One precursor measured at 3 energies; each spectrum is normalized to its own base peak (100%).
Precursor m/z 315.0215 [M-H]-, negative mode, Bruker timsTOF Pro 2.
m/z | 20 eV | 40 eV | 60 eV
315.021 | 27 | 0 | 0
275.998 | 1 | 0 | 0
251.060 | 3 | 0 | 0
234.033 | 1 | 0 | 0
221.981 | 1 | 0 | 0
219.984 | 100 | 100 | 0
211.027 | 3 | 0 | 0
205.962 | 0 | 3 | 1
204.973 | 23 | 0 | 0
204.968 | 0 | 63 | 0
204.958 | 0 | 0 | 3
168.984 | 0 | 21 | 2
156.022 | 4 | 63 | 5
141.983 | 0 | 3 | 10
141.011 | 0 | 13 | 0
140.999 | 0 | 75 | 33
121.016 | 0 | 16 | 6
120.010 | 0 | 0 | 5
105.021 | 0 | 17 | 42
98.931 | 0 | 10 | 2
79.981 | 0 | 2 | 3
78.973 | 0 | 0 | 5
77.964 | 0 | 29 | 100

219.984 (C7H7ClNO3S-) dominates at low energy and 77.964 (NO2S-) at high energy.
{"fragments": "219.984 C7H7ClNO3S-, 204.973 C7H6ClO3S-, 141.011 C7H6ClO-, 77.964 NO2S-", "formula": "C12H13ClN2O4S", "smiles": "O=S(=O)(NC(CC#C)C(N)=O)c1cc(OC)ccc1Cl"}
